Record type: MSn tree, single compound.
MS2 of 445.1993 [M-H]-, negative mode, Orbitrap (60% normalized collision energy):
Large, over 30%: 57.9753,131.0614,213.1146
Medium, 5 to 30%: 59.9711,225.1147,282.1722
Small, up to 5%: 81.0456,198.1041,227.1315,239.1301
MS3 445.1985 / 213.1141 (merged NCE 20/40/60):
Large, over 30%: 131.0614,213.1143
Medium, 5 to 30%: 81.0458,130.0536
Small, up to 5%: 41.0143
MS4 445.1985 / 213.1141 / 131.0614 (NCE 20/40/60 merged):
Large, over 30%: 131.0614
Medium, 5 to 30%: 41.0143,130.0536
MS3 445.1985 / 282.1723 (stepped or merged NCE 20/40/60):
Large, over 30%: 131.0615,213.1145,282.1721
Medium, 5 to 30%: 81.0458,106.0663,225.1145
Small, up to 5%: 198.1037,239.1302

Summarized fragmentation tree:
C24H25N6O3-, minus C12H12N2O3 gives C12H13N4-, minus C4H6N2 gives C8H7N2-
C24H25N6O3-, minus C8H5NO3 gives C16H20N5-
Question: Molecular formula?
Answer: C24H26N6O3
Question: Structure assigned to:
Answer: N-(2H-1,3-BENZODIOXOL-5-YL)-4-{6-METHYL-2-[(4-METHYLPHENYL)AMINO]PYRIMIDIN-4-YL}PIPERAZINE-1-CARBOXAMIDE
Question: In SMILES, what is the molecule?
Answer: C1CN(C(=O)Nc2ccc3c(c2)OCO3)CCN1c1cc(C)nc(Nc2ccc(C)cc2)n1
